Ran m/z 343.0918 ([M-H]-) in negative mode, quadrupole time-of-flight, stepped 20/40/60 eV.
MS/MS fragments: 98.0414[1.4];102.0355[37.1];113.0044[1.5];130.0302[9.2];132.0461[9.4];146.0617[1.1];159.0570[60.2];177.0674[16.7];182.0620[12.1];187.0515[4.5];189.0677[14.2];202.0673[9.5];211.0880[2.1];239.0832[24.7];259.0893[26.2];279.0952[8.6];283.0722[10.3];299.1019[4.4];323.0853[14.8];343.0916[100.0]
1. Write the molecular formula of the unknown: C15H15F3N2O4
2. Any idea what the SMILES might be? CNC(=O)c1cccc(C(=O)N2CC(C(=O)O)C(C(F)(F)F)C2)c1
